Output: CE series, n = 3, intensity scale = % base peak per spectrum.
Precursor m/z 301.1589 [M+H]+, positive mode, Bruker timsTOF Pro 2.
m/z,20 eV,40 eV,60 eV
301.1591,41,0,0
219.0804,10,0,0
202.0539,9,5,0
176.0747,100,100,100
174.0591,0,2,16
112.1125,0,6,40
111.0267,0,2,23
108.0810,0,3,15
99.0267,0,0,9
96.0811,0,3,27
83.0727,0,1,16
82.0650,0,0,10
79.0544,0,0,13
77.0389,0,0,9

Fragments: 219.0804 C8H15N2O3S+, 176.0747 C7H14NO2S+, 174.0591 C7H12NO2S+, 112.1125 C7H14N+, 111.0267 C6H7S+, 108.0810 C7H10N+, 96.0811 C6H10N+, 83.0727 C5H9N+
Formula: C14H24N2O3S
Smiles: CC1(C)CC(NC(=O)N2CC3CS(=O)(=O)CC3(C)C2)C1
